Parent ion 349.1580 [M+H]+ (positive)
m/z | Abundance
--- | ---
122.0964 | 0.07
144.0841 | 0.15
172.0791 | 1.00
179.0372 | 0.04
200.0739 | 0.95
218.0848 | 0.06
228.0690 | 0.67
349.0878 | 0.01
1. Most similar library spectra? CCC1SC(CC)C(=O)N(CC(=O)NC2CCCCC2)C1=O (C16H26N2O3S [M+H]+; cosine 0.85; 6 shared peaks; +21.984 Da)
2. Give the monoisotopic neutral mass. 348.1508
3. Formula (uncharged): C18H24N2O3S
4. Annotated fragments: 228.0690 C10H14NO3S+, 200.0739 C9H14NO2S+, 172.0791 C8H14NOS+, 144.0841 C7H14NS+, 122.0964 C8H12N+
5. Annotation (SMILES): CCC1SC(CC)C(=O)N(CC(=O)Nc2cccc(C)c2C)C1=O
6. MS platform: Orbitrap ID-X
7. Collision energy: NCE 20
